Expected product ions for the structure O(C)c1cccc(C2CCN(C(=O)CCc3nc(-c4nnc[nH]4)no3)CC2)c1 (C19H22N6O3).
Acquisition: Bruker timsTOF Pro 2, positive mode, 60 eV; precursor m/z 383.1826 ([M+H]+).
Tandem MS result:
(110.0464, 100), (84.0810, 14), (192.1386, 13), (121.0512, 12), (146.0471, 12), (121.0654, 12), (111.0308, 7), (164.0573, 5), (91.0542, 5), (68.0244, 5), (95.0355, 4), (160.0894, 4), (147.0805, 3), (97.0505, 3), (145.0648, 2), (175.1119, 2), (146.0725, 2)
